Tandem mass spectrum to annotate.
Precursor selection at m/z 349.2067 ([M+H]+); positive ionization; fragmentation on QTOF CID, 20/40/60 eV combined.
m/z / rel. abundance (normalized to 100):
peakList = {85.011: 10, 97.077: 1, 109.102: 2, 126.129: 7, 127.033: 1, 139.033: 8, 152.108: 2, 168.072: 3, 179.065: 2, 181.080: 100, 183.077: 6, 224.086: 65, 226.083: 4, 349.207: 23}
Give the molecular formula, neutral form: C18H28N4OS. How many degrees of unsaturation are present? 7. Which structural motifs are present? aniline nitrogen; urea; pyrrolidine; thiazole. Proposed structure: O=C(NCCc1csc(N2CCCC2)n1)N1CCC2CCCCC21. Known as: N-{2-[2-(pyrrolidin-1-yl)-1,3-thiazol-4-yl]ethyl}-octahydro-1H-indole-1-carboxamide.
